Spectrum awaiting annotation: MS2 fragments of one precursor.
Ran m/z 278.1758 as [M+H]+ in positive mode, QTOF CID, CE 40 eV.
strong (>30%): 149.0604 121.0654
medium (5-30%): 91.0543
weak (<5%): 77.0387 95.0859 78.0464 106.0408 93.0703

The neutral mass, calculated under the [M+H]+ assumption, is 278.1758 - 1.0073 = 277.1685 Da.
Accurate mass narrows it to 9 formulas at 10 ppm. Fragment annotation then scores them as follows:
C9H23N7OS +0.2 ppm, 67%
C13H24FNO4 -1.5 ppm, 88%
C16H23NO3 +2.6 ppm, 100%
C11H24ClN5O +5.7 ppm, 66%
Assigned: C16H23NO3; ppm error +2.6; rings + double bonds 6.
Main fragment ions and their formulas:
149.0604 C9H9O2+, loss of C7H15NO
121.0654 C8H9O+, loss of C8H15NO2
91.0543 C7H7+, loss of C9H17NO3
77.0387 C6H5+, loss of C10H19NO3; phenyl
For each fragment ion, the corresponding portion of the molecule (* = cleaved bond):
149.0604 *C(=O)c1ccc(OC)cc1C
121.0654 *c1ccc(OC)cc1C
91.0543 *c1ccc(*)c(C)c1
These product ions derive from c1(C)cc(OC)ccc1C(=O)N1CCC(CO)CC1C, molecular formula C16H23NO3.
